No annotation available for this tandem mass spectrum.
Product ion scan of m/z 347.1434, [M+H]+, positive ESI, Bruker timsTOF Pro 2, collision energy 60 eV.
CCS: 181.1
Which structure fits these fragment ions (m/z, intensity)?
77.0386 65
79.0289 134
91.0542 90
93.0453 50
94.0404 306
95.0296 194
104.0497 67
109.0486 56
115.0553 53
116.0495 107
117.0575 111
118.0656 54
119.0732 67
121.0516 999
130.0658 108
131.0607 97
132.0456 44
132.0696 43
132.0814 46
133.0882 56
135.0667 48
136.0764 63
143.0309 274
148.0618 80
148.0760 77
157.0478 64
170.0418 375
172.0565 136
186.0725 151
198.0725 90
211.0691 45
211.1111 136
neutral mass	346.1354
precursor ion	C16H17F2N6O+
fragments	186.0725 C9H10F2NO+, 172.0565 C8H8F2NO+, 170.0418 C8H6F2NO+, 143.0309 C7H5F2O+, 95.0296 C6H4F+
diagnostic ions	77.0386 = phenyl
formula	C16H16F2N6O
rdbe	11
groups	aniline nitrogen; benzene ring; piperazine
smiles	FC(F)Oc1cccc(N2CCN(c3ccc4nncn4n3)CC2)c1
name	1-[3-(difluoromethoxy)phenyl]-4-{[1,2,4]triazolo[4,3-b]pyridazin-6-yl}piperazine
